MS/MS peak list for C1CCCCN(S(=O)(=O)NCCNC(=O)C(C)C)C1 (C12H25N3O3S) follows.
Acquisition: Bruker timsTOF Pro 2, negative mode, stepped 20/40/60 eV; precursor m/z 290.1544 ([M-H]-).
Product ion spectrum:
63.9627 = 41
64.9704 = 49
77.9651 = 34
78.9733 = 210
79.9573 = 214
79.9812 = 34
80.9649 = 89
94.9920 = 38
177.0705 = 488
191.0494 = 398
220.1133 = 66
290.1551 = 1000
Ion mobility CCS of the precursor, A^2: 171.3
